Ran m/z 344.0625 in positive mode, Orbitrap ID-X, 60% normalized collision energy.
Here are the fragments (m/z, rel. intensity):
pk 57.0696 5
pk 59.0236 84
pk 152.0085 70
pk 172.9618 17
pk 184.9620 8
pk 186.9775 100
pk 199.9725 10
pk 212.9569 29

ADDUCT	[M+H]+
FORMULA	C14H15ClFN3O2S
GROUPS	amide; urea; benzene ring; thiophene; aryl fluoride; aryl chloride
SMILES	c12ccc(F)cc1sc(C(=O)NNC(=O)NCCCC)c2Cl
NAME	N-butyl-2-[(3-chloro-6-fluoro-1-benzothien-2-yl)carbonyl]hydrazinecarboxamide
